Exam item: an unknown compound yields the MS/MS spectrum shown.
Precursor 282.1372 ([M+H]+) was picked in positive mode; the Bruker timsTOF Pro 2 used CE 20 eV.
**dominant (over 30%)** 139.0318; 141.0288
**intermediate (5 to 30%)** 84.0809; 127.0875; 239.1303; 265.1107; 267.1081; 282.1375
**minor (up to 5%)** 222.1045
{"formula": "C14H20ClN3O", "smiles": "Cc1cc(CNC2CCN(C(N)=O)CC2)ccc1Cl"}
